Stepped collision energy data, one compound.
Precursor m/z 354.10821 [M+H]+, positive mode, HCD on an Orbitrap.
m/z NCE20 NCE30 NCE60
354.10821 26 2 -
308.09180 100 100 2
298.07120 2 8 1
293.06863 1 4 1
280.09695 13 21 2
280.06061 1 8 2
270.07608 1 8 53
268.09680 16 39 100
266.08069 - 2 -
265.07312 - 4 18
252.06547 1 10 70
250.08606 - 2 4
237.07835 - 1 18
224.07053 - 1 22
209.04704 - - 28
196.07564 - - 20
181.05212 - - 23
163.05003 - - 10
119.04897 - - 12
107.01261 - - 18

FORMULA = C18H15N3O5
SMILES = c1cc2c(cc1-n1nnc(C(=O)O)c1-c1cccc(OC)c1)OCCO2
